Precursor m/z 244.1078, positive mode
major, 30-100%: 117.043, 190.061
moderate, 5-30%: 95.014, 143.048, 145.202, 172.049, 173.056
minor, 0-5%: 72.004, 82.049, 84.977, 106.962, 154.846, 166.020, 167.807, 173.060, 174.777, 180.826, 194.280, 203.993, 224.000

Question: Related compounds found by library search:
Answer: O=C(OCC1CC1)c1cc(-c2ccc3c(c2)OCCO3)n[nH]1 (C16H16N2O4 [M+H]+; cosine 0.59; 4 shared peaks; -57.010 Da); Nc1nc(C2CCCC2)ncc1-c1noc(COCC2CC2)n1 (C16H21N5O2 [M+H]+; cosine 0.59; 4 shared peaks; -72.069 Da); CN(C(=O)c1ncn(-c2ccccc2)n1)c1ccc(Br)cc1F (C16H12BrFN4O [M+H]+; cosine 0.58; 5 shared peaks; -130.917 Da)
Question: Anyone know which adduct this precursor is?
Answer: [M+H]+
Question: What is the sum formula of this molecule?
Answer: C13H13N3O2
Question: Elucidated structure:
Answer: C=CC(C)OC(=O)c1cccc(-n2cccn2)n1
Question: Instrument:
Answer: Bruker timsTOF Pro 2
Question: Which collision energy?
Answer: stepped 20/40/60 eV
Question: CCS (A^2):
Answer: 234.1
